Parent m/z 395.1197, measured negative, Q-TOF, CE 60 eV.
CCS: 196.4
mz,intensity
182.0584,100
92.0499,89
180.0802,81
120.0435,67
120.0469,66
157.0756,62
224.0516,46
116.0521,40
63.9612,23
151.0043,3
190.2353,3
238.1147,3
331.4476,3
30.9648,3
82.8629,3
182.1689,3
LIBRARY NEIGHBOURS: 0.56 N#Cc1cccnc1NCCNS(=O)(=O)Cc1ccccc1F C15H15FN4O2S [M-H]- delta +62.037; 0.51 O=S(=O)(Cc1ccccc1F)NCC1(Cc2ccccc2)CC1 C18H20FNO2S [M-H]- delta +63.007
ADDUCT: [M-H]-
NEUTRAL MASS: 396.1268
CANDIDATE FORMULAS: C15H15F3N8O2 (-0.1 ppm), C17H21FN4O4S (+0.6 ppm), C14H26Cl2N6OS (+1.0 ppm), C18H22F5O2P (-2.0 ppm), C18H14F2N8O (+2.8 ppm); 169 CHNOPSFCl formulas within 10 ppm
FORMULA: C17H21FN4O4S
FRAGMENTS: 63.9612 O2S-
RDBE: 9
SMILES: Cn1c(N2CCC(NS(=O)(=O)Cc3ccccc3F)C2)cc(=O)n(C)c1=O
